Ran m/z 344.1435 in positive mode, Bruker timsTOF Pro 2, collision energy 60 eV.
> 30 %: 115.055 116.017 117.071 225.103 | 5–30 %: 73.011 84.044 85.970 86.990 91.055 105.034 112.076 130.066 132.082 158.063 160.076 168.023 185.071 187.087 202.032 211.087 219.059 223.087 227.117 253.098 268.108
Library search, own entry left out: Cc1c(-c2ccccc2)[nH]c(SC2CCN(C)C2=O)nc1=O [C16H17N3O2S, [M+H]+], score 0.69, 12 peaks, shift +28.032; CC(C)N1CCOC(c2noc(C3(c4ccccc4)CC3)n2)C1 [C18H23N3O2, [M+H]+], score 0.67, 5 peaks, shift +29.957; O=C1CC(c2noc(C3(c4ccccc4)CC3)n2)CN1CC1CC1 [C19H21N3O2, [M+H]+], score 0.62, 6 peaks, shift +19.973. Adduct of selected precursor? [M+H]+. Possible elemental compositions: C13H16F3N7O (-1.8 ppm), C18H21N3O2S (+2.3 ppm), C13H27FNO4PS (-5.9 ppm); 60 CHNOPSFCl formulas within 10 ppm. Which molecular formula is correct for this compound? C18H21N3O2S. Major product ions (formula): 187.087 C11H11N2O+; 116.017 C4H6NOS+; 84.044 C4H6NO+. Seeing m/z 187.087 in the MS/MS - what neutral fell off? C7H11NOS. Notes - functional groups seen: lactam; thioether; benzene ring; pyrimidine. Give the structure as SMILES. Cc1c(-c2ccccc2)[nH]c(SC2CCN(C(C)C)C2=O)nc1=O.
